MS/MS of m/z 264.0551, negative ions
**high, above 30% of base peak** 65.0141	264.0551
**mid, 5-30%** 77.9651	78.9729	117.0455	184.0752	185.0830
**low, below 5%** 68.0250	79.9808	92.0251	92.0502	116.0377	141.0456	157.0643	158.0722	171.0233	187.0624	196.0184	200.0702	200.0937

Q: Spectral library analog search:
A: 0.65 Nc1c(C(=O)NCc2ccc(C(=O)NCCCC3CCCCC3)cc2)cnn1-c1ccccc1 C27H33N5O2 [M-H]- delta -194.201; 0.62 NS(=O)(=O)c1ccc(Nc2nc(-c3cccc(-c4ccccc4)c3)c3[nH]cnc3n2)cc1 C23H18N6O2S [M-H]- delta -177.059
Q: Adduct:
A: [M-H]-
Q: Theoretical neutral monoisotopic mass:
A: 265.0633
Q: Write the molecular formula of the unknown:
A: C10H11N5O2S
Q: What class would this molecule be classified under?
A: Benzenoids > Benzene and substituted derivatives > Benzenesulfonamides
Q: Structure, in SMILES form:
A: Nc1cc(Nc2ccc(S(N)(=O)=O)cc2)ncn1
Q: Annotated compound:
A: 4-[(6-AMINO-4-PYRIMIDINYL)AMINO]BENZENESULFONAMIDE
Q: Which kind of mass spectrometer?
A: Orbitrap ID-X
Q: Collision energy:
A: NCE 20/45/60 merged
